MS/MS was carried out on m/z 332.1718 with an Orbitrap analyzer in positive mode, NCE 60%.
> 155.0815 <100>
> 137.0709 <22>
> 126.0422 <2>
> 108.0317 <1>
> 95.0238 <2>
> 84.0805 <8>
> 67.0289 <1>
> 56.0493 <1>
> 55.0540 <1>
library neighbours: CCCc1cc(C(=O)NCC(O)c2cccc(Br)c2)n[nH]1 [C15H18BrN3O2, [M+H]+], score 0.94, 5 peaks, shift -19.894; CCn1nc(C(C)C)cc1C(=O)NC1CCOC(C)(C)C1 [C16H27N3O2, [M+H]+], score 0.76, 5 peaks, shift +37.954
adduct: [M+H]+
formula: C16H21N5O3
fragments: 155.0815 C7H11N2O2+; 137.0709 C7H9N2O+; 84.0805 C5H10N+
groups: carboxylic acid, amide, piperidine, pyrazole
smiles: CCCc1cc(C(=O)N2CCC(n3cc(C(=O)O)cn3)CC2)n[nH]1
